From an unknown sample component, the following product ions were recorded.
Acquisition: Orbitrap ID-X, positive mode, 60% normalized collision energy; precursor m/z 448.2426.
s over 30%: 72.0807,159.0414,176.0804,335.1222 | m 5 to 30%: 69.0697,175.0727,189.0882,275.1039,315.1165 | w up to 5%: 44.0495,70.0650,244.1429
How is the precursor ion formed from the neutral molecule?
[M+H]+
Which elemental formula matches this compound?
C22H28F3N7
Enter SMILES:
CC(C1CC1)n1cnc2c(NCc3cccc(C(F)(F)F)c3)nc(NCCN(C)C)nc21
